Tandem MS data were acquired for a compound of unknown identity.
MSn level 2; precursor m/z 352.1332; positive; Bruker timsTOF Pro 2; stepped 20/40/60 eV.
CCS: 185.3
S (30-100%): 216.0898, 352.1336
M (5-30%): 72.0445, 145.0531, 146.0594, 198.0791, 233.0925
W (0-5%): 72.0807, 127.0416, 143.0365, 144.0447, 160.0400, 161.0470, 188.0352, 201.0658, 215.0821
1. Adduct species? [M+H]+
2. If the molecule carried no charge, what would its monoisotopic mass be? 351.1253
3. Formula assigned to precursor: C16H22N3O4S+
4. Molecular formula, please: C16H21N3O4S
5. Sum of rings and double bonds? 8
6. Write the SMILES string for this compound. C(=O)(c1cc(O)nc2ccc(S(=O)(=O)N(CC)CC)cc12)N(C)C
